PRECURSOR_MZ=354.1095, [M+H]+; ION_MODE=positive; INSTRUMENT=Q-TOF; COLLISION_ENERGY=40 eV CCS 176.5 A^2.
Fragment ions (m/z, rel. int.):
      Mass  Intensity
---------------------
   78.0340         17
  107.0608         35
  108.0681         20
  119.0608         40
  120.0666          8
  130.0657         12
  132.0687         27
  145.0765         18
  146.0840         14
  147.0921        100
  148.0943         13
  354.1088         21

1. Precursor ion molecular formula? C16H18F2N3O2S+
2. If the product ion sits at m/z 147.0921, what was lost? C7H7F2NO2S
3. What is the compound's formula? C16H17F2N3O2S
4. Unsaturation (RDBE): 9
5. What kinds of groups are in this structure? sulfonamide; benzene ring; pyridine; pyrrolidine; aryl fluoride
6. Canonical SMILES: Cc1cc(S(=O)(=O)NC2CCN(c3ccccn3)C2)c(F)cc1F
